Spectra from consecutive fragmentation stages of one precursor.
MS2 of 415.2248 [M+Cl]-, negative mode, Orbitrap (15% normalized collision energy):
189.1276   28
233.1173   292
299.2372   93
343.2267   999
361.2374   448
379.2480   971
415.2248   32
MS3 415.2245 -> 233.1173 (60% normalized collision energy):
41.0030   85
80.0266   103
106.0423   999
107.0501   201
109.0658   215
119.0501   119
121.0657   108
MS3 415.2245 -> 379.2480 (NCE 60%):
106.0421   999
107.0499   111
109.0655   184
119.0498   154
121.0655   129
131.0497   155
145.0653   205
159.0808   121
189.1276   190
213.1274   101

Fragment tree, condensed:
C22H36ClO5- -(C8H19ClO2)-> C14H17O3-
C22H36ClO5- -(ClH)-> C22H35O5-
formula	C22H36O5
class	Fatty Acyls / Fatty acids and conjugates
smiles	CCCCC(C)CC(O)C=CC1C(O)CC(=O)C1CCCCC=CC(=O)O
name	Limaprost
